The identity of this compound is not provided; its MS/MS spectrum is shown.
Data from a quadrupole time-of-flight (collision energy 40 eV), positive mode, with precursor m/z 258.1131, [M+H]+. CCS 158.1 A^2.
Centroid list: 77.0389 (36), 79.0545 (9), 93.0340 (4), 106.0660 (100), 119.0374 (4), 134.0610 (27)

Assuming [M+H]+, subtracting the adduct gives 258.1131 - 1.0073 = 257.1058 Da for the neutral.
Even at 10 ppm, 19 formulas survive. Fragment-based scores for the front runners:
C8H15N7OS -0.2 ppm, 100%
C15H15NO3 +2.5 ppm, 100%
C13H12FN5 -7.2 ppm, 100%
Explained-intensity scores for C15H15NO3 and C13H12FN5 are indistinguishable; the molecular formula is C15H15NO3 (+2.5 ppm, RDBE 9).
Interpreting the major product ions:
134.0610 C8H8NO+, loss of C7H8O2
119.0374 C7H5NO+, loss of C8H11O2
106.0660 C7H8N+, loss of C8H8O3
93.0340 C6H5O+, loss of C9H11NO2
79.0545 C6H7+, loss of C9H9NO3
77.0389 C6H5+, loss of C9H11NO3; phenyl
Correct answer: COc1ccc(OC(=O)N(C)c2ccccc2)cc1 with formula C15H15NO3
